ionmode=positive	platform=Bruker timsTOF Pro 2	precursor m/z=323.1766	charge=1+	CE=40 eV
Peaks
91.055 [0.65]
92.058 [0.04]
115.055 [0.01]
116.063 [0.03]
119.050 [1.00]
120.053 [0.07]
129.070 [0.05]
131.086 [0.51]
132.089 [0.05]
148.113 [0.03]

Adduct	[M+H]+
Candidate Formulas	C20H22N2O2 (+3.7 ppm), C12H23F5N2O2 (+4.2 ppm), C10H20F2N8O2 (+5.0 ppm); 27 CHNOPSFCl formulas within 10 ppm
Formula	C20H22N2O2
Groups	amide, benzene ring
Name	N-[2-(3-benzylazetidin-1-yl)-2-oxoethyl]-2-methylbenzamide
Smiles	Cc1ccccc1C(=O)NCC(=O)N1CC(Cc2ccccc2)C1
